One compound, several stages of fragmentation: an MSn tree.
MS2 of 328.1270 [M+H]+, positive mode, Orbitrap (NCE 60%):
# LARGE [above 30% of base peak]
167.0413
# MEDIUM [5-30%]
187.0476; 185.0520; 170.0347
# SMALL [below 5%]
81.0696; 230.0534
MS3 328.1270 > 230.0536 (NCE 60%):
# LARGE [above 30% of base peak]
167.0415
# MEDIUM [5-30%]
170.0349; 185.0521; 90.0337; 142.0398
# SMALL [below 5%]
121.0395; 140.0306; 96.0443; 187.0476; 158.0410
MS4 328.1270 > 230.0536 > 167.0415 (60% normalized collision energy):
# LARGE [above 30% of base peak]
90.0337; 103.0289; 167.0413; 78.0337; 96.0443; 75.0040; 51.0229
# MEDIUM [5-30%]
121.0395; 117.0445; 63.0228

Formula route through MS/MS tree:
C15H17F3N3O2+ -(C6H10O)-> C9H7F3N3O+ -(CH2FNO)-> C8H5F2N2+
What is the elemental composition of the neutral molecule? C15H16F3N3O2
Q: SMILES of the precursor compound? FC(F)(F)c1nc2ccccn2c1C(=O)NC1CCC(O)CC1
